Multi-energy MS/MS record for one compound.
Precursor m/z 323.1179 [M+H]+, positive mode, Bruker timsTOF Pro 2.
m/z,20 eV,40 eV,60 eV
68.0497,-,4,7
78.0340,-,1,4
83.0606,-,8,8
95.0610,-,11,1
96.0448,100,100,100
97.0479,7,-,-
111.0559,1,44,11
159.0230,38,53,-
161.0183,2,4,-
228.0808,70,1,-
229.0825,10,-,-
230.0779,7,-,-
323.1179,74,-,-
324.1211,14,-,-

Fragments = 228.0808 C9H14N3O2S+; 96.0448 C5H6NO+; 95.0610 C5H7N2+
Formula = C14H18N4O3S
Name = 4-{[(3R)-1-[(1,4-dimethyl-1H-pyrazol-5-yl)sulfonyl]pyrrolidin-3-yl]oxy}pyridine
Smiles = Cc1cnn(C)c1S(=O)(=O)N1CCC(Oc2ccncc2)C1
